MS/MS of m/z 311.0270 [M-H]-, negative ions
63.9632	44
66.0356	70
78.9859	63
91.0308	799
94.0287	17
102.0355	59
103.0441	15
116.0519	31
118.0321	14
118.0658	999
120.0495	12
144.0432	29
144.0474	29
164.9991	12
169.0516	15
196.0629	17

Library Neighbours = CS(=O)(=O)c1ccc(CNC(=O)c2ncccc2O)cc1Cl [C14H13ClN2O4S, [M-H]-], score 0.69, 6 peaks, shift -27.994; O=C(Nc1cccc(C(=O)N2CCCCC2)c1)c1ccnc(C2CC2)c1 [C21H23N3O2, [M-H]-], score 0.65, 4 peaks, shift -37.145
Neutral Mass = 312.0335
Formula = C13H13ClN2O3S
Fragments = 102.0355 C7H4N-; 91.0308 C5H3N2-; 78.9859 CH3O2S-; 66.0356 C4H4N-; 63.9632 O2S-
Rdbe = 8
Groups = amide, sulfone, benzene ring, aryl chloride
Name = N-[(3-chloro-4-methanesulfonylphenyl)methyl]-1H-pyrrole-2-carboxamide
Smiles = CS(=O)(=O)c1ccc(CNC(=O)c2ccc[nH]2)cc1Cl
Instrument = Bruker timsTOF Pro 2
Collision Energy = 60 eV
Ccs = 173.4
